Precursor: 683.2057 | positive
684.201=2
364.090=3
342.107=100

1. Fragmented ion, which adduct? [2M+H]+
2. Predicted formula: C15H14F3N3O3
3. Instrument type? Bruker timsTOF Pro 2
4. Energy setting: 20 eV
5. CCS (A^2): 241.9
